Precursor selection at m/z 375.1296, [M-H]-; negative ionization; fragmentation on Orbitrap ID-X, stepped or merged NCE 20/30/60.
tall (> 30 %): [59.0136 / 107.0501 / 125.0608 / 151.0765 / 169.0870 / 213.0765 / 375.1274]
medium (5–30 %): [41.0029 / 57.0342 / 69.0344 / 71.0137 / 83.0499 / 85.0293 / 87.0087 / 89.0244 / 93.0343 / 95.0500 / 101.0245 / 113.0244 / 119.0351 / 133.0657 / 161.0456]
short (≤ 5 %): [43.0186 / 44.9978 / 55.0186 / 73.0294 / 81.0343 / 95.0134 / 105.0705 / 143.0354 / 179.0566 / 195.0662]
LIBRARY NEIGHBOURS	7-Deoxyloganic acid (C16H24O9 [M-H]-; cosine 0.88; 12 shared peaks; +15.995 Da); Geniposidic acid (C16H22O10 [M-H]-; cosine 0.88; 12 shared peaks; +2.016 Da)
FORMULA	C16H24O10
FRAGMENTS	213.0765 C10H13O5-, 169.0870 C9H13O3-, 151.0765 C9H11O2-, 125.0608 C7H9O2-, 59.0136 C2H3O2-
CLASS	Lipids and lipid-like molecules > Prenol lipids > Terpene glycosides
NAME	Mussaenosidic acid
SMILES	O(C1OC(CO)C(O)C(O)C1O)C1OC=C(C(=O)O)C2CCC(C)(O)C12
REPORTED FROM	Cistanche tubulosa, Cistanche phelypaea, Utricularia australis, Scutellaria albida and others
